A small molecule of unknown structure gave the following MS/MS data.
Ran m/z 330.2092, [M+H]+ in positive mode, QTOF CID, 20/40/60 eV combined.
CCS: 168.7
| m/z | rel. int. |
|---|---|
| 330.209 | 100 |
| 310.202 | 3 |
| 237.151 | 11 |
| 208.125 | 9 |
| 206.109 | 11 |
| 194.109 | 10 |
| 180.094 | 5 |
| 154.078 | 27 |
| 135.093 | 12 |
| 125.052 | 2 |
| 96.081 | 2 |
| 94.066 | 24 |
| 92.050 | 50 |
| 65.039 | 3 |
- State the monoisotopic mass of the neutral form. 329.2016
- What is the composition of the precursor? C18H25FN5+
- Product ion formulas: 237.151 C12H18FN4+; 208.125 C11H15FN3+; 206.109 C11H13FN3+; 194.109 C10H13FN3+; 154.078 C7H9FN3+; 135.093 C8H11N2+; 94.066 C6H8N+; 92.050 C6H6N+
- Which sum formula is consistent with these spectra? C18H24FN5
- Rings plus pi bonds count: 9
- Translate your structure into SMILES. CCc1ncnc(N2CCC(CN(C)Cc3cccnc3)C2)c1F
